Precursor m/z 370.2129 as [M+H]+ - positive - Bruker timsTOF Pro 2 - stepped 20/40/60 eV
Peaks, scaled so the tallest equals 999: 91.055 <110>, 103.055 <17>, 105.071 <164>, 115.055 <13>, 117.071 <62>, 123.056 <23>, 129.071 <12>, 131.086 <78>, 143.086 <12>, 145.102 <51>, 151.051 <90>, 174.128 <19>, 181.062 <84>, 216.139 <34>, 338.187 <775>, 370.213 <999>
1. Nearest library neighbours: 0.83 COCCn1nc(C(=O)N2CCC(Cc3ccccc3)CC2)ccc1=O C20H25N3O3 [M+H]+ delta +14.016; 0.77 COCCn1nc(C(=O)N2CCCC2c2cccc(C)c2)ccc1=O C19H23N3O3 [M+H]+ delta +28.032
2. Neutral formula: C21H27N3O3
3. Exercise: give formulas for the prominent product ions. 338.187 C20H24N3O2+, 181.062 C8H9N2O3+, 151.051 C7H7N2O2+, 105.071 C8H9+, 91.055 C7H7+
4. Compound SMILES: COCCn1nc(C(=O)N2CCCC(C)(c3ccccc3)CC2)ccc1=O
